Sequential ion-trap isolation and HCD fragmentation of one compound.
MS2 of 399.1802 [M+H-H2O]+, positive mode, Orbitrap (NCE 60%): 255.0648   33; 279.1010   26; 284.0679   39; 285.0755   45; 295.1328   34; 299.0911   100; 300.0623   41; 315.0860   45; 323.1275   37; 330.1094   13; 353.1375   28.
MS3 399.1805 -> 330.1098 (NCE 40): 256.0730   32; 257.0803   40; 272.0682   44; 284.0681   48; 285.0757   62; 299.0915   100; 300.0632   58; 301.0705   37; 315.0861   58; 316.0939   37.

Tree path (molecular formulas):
C23H27O6+ -(C5H9)-> C18H18O6+
Q: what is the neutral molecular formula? C23H28O7
Biosynthetic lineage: Shikimates and Phenylpropanoids > Lignans
SMILES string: COc1cc2c(c(OC)c1OC)-c1c(cc3c(c1OC)OCO3)CC(C)C(C)(O)C2
What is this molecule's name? Besigomsin
